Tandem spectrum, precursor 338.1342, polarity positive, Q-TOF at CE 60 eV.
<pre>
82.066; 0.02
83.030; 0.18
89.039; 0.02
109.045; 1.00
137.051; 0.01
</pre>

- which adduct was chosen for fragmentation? [M+H]+
- Neutral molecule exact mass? 337.1260
- Which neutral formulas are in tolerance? C16H20FN3O2S (+2.7 ppm), C11H21ClFN7S (+5.2 ppm), C18H18F3NO2 (-6.1 ppm), C21H20FNS (-9.3 ppm), C15H28ClNOS2 (-9.4 ppm); 59 CHNOPSFCl formulas within 10 ppm
- Determine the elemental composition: C16H20FN3O2S
- Any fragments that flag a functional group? 109.045 = fluorobenzyl
- Rings/DBs: 8
- 2D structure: Cc1cc(F)cc(S(=O)(=O)N2CCCC(n3cc(C)cn3)C2)c1
